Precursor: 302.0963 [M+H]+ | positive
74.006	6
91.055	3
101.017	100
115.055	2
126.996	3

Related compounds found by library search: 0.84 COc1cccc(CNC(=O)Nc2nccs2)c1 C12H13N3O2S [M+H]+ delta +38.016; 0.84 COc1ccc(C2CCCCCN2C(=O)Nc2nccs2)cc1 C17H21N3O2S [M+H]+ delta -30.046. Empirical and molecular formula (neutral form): C15H15N3O2S. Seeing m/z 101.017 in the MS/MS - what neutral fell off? C12H11NO2. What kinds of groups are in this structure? urea, benzene ring, thiazole, alkyne. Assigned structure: C(CNC(=O)Nc1nccs1)c1ccc(OCC#C)cc1. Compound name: 1-{2-[4-(prop-2-yn-1-yloxy)phenyl]ethyl}-3-(1,3-thiazol-2-yl)urea. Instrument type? Bruker timsTOF Pro 2. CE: 60 eV. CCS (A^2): 161.5.
